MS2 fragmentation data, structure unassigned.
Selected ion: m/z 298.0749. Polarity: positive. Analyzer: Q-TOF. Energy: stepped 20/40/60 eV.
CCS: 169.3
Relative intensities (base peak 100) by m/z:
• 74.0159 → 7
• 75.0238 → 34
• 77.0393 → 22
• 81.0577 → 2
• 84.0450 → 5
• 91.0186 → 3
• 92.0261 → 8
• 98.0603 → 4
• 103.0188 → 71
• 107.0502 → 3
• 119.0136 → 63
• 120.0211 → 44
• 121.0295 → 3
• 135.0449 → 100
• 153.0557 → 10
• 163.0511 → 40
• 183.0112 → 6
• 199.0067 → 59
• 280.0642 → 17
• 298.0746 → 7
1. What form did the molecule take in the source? [M+H]+
2. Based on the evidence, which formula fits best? C13H15NO5S
3. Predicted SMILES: COC(=O)c1ccc(S(=O)(=O)CC(=O)NC2CC2)cc1
